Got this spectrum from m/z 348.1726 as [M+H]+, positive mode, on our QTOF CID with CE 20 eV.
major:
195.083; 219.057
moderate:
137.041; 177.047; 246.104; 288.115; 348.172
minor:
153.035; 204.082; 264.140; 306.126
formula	C18H22FN3O3
smiles	CC(C)OCc1cc(C(=O)N2CCCC2c2noc(C)n2)ccc1F
name	3-(1-{4-fluoro-3-[(propan-2-yloxy)methyl]benzoyl}pyrrolidin-2-yl)-5-methyl-1,2,4-oxadiazole
